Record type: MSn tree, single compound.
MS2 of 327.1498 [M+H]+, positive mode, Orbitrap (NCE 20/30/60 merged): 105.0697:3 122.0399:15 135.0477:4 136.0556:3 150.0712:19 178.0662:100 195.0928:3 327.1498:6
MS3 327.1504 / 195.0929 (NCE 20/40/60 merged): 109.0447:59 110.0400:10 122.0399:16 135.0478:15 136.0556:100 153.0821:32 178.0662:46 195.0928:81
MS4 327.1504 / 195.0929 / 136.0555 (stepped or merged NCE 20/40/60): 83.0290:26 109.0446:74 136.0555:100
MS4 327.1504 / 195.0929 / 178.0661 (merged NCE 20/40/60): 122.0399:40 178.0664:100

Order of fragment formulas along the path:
C19H20FN2O2+, minus C9H8O gives C10H12FN2O+, minus C2H5NO gives C8H7FN+
C19H20FN2O2+, minus C9H8O gives C10H12FN2O+, minus H3N gives C10H9FNO+
- Proposed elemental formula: C19H19FN2O2
- Candidate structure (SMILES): O=C(CCc1ccccc1)NC1CC(=O)N(c2ccc(F)cc2)C1
